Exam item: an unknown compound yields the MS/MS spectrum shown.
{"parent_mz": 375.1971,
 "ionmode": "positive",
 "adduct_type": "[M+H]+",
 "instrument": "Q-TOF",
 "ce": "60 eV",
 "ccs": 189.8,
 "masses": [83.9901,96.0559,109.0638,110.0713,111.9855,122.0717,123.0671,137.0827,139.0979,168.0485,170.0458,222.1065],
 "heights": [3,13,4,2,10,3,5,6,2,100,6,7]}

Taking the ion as [M+H]+, the neutral mass is 375.1971 - 1.0073 = 374.1898 Da.
formula_candidates=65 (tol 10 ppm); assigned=C18H26N6OS; error=+2.5 ppm; rdbe=9
Breaking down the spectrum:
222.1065 C11H16N3S+, loss of C7H11N3O
168.0485 C8H10NOS+, loss of C10H17N5
137.0827 C6H9N4+, loss of C12H18N2OS
123.0671 C5H7N4+, loss of C13H20N2OS
111.9855 C4H2NOS+, loss of C14H25N5
96.0559 C4H6N3+, loss of C14H21N3OS
83.9901 C3H2NS+, loss of C15H25N5O
Assign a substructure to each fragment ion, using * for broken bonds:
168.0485 *C(=O)c1csc(C(C)(C)C)n1
137.0827 *N(C)Cc1nccc(N)n1
123.0671 *N(*)Cc1nccc(N)n1
111.9855 *C(=O)c1csc(*)n1
We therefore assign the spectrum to CN(Cc1nccc(N)n1)C1CCN(C(=O)c2csc(C(C)(C)C)n2)C1, a compound of formula C18H26N6OS.
